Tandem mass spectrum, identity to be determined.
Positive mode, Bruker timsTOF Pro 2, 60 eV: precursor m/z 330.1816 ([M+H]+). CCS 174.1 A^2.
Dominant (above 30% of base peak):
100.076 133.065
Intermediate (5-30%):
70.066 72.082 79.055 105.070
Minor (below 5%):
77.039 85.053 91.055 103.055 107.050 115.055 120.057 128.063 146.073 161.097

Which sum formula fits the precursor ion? C18H24N3O3+
Fragment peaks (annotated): 133.065 C9H9O+; 105.070 C8H9+; 100.076 C5H10NO+
Write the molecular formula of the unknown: C18H23N3O3
Structural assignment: Cc1noc(C2COCCN2CCCc2ccc3c(c2)CCO3)n1
